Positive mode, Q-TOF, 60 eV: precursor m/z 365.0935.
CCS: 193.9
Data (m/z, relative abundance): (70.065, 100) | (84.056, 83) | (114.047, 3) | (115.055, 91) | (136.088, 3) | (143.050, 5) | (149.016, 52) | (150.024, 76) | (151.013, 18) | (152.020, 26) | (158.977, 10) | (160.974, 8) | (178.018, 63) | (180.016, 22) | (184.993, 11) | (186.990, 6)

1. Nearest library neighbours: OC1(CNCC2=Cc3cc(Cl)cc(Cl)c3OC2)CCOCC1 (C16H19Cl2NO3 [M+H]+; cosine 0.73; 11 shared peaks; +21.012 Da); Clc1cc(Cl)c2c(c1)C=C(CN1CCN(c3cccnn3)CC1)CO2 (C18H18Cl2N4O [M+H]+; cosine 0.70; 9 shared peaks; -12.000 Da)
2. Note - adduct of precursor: [M+H]+
3. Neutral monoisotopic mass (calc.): 364.0858
4. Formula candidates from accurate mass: C17H18Cl2N4O (+1.3 ppm), C20H16ClF3O (+5.6 ppm), C12H18ClFN6O2S (-6.1 ppm); 142 CHNOPSFCl formulas within 10 ppm
5. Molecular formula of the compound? C17H18Cl2N4O
6. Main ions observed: 150.024 C9H7Cl+, 149.016 C9H6Cl+, 115.055 C9H7+, 84.056 C3H6N3+, 70.065 C4H8N+
7. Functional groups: amide, benzene ring, pyrrolidine, aryl chloride
8. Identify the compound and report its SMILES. Cn1cnnc1C1CCCN1C(=O)C1CC1c1cc(Cl)cc(Cl)c1
